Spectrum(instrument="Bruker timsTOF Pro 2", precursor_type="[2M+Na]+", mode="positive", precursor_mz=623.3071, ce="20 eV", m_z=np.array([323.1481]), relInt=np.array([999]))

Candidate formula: C16H20N4O2
Formula, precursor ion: C32H40N8NaO4+
Identify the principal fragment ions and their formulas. 323.1481 C16H20N4NaO2+
